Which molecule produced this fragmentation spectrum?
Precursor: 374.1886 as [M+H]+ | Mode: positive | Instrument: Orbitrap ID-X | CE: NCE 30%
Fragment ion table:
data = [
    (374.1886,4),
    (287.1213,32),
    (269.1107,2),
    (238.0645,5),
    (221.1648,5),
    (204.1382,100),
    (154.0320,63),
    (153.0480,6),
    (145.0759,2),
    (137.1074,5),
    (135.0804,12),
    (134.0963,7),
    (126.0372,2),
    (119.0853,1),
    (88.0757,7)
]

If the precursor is [M+H]+, then M = 374.1886 - 1.0073 = 373.1813 Da.
36 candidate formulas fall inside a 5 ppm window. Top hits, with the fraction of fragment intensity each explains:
C15H28ClN7S -0.6 ppm, 65%
C13H24FN9OS +1.3 ppm, 98%
C19H29ClFNO3 -1.8 ppm, 67%
C20H27N3O2S -2.9 ppm, 100%
Selected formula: C20H27N3O2S (error -2.9 ppm, RDBE 9).
Fragments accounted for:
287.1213 C16H19N2OS+, loss of morpholine (C4H9NO)
221.1648 C13H21N2O+, loss of C7H7NOS
204.1382 C13H18NO+, loss of C7H10N2OS
154.0320 C7H8NOS+, loss of C13H20N2O
153.0480 C7H9N2S+, loss of C13H19NO2
134.0963 C9H12N+, loss of C11H16N2O2S
88.0757 C4H10NO+, loss of C16H18N2OS
Assign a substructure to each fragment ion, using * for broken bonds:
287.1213 *CC(NC(=O)Cc1nc(CC)cs1)c1ccc(C)cc1
221.1648 *NC(CN1CCOCC1)c1ccc(C)cc1
204.1382 *C(CN1CCOCC1)c1ccc(C)cc1
154.0320 *C(=O)Cc1nc(CC)cs1
Structure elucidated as CCc1csc(CC(=O)NC(CN2CCOCC2)c2ccc(C)cc2)n1; its formula is C20H27N3O2S.
